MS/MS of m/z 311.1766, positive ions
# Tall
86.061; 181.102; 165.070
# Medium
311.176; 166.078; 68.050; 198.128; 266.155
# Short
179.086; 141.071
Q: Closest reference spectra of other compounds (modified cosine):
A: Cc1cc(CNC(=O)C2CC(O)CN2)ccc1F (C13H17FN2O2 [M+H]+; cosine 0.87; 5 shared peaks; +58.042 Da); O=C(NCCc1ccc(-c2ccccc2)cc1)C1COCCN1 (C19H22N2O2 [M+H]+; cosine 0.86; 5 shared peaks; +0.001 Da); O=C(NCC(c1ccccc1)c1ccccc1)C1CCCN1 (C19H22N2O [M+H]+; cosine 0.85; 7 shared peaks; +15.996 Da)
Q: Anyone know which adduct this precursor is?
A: [M+H]+
Q: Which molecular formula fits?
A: C19H22N2O2
Q: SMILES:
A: Cc1cccc(-c2cccc(CNC(=O)C3CC(O)CN3)c2)c1
Q: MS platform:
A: Bruker timsTOF Pro 2
Q: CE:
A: stepped 20/40/60 eV
Q: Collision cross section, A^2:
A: 184.0
